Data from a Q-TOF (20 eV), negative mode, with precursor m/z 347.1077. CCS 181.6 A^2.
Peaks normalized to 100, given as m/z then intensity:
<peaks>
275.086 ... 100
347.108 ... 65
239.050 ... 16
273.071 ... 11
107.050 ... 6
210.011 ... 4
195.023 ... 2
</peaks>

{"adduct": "[M-H]-", "formula": "C17H20N2O4S", "fragments": "275.086 C14H15N2O2S-, 273.071 C14H13N2O2S-, 239.050 C10H11N2O3S-, 107.050 C7H7O-", "groups": "amide; sulfonamide; benzene ring", "smiles": "Cc1cccc(OC(C)C(=O)NCc2cccc(S(N)(=O)=O)c2)c1"}
